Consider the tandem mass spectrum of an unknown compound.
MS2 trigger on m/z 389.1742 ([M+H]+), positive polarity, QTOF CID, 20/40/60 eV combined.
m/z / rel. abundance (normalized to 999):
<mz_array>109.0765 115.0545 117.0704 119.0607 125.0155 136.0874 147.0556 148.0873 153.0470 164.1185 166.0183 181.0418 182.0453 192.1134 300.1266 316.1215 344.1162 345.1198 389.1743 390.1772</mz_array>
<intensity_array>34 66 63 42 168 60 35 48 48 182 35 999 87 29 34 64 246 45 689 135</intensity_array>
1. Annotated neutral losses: C2H7N (dimethylamine or ethylamine) to 344.1162
2. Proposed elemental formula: C20H25ClN4O2
3. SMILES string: CC(C)c1ccc(C(=O)N2CCc3c(cnn3C)C2C(=O)N(C)C)cc1Cl
